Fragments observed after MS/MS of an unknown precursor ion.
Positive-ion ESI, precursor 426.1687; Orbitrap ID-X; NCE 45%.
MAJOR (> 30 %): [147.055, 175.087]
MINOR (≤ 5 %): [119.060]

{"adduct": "[M+H]+", "formula": "C22H24ClN5O2", "smiles": "[nH]1c(=O)n(C2CCN(CCCn3c(=O)[nH]c4ccccc43)CC2)c2ccc(Cl)cc12", "name": "domperidone"}
